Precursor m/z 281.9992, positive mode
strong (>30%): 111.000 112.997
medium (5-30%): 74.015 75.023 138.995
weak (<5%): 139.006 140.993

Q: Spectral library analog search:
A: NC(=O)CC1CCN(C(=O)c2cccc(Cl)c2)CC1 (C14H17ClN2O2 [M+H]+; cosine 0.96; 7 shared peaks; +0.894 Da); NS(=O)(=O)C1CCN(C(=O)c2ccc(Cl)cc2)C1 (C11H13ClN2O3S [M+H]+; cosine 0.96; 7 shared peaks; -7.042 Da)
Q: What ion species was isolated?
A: [M+H]+
Q: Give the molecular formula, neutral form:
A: C12H8ClNO3S
Q: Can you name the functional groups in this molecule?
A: carboxylic acid; amide; benzene ring; thiophene; aryl chloride
Q: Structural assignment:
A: O=C(O)c1csc(NC(=O)c2ccc(Cl)cc2)c1
Q: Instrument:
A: Bruker timsTOF Pro 2
Q: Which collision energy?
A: 60 eV
Q: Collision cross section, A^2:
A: 163.4
